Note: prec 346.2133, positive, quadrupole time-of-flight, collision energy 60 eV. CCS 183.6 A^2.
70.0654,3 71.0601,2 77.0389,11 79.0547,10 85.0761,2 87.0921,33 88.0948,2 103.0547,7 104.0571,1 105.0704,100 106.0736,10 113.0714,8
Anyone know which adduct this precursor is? [M+H]+
What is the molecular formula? C19H27N3O3
Peak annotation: 113.0714 C5H9N2O+, 105.0704 C8H9+, 87.0921 C4H11N2+, 79.0547 C6H7+, 77.0389 C6H5+
Do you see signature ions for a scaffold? 77.0389 = phenyl
Total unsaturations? 8
What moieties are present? amide; urea; benzene ring; piperazine
What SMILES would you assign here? Cc1ccccc1CC(=O)N1CCN(C(=O)NCC2CCCO2)CC1
